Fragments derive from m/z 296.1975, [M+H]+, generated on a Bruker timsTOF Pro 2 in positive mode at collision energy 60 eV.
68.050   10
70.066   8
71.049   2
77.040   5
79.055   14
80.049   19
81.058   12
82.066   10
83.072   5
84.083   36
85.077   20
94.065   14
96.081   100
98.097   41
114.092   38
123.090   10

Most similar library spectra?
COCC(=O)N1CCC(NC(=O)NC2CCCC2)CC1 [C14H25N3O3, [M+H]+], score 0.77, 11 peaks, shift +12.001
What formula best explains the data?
C15H25N3O3
Formula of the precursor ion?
C15H26N3O3+
Determine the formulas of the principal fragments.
114.092 C6H12NO+, 98.097 C6H12N+, 96.081 C6H10N+
What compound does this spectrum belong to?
4-{2-[3-(cyclopropylmethoxy)piperidin-1-yl]acetyl}piperazin-2-one
Compound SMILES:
O=C1CN(C(=O)CN2CCCC(OCC3CC3)C2)CCN1
